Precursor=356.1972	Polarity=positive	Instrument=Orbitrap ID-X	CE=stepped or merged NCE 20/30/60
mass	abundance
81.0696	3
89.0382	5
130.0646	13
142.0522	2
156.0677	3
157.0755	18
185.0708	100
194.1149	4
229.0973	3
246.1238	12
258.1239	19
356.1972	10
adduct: [M+H]+
neutral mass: 355.1896
precursor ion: C20H26N3O3+
formula: C20H25N3O3
rdbe: 10
smiles: Cc1cc(C(=O)N2CCOC3(CCOCC3)CC2)ccc1-n1cccn1
